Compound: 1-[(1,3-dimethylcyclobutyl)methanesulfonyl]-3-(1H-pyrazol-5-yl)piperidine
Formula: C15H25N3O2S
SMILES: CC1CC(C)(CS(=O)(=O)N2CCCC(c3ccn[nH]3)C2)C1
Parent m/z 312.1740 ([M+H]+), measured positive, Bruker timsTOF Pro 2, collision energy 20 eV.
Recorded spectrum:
97.102:158[C7H13+] 150.103:32[C8H12N3+] 152.119:999[C8H14N3+] 180.060:222[C8H10N3S+] 198.070:475[C8H12N3OS+] 312.174:496[C15H26N3O2S+]
